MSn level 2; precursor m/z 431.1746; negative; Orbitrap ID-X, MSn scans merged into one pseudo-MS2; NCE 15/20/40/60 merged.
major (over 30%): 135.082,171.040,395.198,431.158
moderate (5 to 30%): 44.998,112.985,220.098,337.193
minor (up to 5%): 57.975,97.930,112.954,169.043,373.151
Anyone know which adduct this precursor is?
[M+Cl]-
Neutral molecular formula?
C23H28N2O4
Q: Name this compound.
4-{[(2-isopropylphenoxy)acetyl]amino}-N-(tetrahydro-2-furanylmethyl)benzamide
What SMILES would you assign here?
CC(C)c1ccccc1OCC(=O)Nc1ccc(C(=O)NCC2CCCO2)cc1
